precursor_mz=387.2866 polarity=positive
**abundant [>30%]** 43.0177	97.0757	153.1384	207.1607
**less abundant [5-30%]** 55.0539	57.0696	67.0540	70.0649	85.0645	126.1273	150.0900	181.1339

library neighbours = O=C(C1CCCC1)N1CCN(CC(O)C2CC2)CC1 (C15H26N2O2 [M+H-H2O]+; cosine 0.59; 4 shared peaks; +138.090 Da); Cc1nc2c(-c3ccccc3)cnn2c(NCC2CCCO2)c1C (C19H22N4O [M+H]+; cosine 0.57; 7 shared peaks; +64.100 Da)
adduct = [M+H]+
formula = C21H34N6O
diagnostic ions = 70.0649 = pyrrolinium (proline/pyrrolidine immonium); 57.0696 = butyl cation
smiles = Cc1cc(C)n(Cc2nnc(N3CCC(C(C)(C)C)C3)n2CC2CCCO2)n1
instrument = Orbitrap ID-X
collision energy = NCE 60
